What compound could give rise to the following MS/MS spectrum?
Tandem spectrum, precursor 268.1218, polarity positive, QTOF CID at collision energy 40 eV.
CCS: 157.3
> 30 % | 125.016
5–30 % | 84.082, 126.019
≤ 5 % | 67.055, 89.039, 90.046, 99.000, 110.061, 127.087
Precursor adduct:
[M+H]+
Mass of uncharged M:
267.1138
What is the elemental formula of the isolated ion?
C13H19ClN3O+
Major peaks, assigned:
125.016 C7H6Cl+; 89.039 C7H5+; 84.082 C5H10N+
Determine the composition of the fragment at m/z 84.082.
C5H10N+
Lost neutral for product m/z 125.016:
C6H13N3O
Fingerprint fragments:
125.016 = chlorobenzyl, 84.082 = tetrahydropyridinium (piperidine type)
What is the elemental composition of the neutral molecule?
C13H18ClN3O
Rings/DBs:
6
Functional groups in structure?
secondary amine; urea; benzene ring; piperidine; aryl chloride
Structure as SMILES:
NC(=O)N1CCC(NCc2ccccc2Cl)CC1
What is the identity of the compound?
4-{[(2-chlorophenyl)methyl]amino}piperidine-1-carboxamide
